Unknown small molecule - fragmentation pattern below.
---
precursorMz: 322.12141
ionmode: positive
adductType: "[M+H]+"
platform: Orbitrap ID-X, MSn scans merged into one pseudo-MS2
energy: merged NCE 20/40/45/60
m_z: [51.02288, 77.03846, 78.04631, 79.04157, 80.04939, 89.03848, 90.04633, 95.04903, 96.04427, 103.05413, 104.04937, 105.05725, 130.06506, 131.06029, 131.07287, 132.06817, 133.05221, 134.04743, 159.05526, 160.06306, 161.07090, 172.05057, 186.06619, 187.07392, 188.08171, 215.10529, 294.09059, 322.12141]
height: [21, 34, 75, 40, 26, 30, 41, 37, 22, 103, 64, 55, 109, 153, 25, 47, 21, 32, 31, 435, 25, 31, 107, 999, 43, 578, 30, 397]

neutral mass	321.1147
precursor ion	C15H20N3O3S+
fragments	215.10529 C12H13N3O+; 188.08171 C10H10N3O+; 187.07392 C10H9N3O+; 186.06619 C10H8N3O+; 78.04631 C6H6+
diagnostic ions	77.03846 = phenyl
formula	C15H19N3O3S
rdbe	8
groups	aniline nitrogen, sulfonamide, benzene ring
smiles	CCCS(=O)(=O)Nc1cccc(-c2ccc(OCC)nn2)c1
